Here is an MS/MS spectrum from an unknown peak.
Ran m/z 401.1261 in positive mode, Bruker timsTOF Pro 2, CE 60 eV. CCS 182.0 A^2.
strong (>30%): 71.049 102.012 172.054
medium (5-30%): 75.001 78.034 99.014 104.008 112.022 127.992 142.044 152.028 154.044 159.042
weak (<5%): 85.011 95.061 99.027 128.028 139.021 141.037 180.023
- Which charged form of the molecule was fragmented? [M+H]+
- Formula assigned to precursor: C17H20F3N4O2S+
- What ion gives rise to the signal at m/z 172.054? C6H10N3OS+
- Neutral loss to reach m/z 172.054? C11H10F3NO
- Molecular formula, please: C17H19F3N4O2S
- Notes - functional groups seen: urea; benzene ring; trifluoromethyl
- What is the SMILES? CC(CNC(=O)Nc1nnc(C2CCCO2)s1)c1ccc(C(F)(F)F)cc1
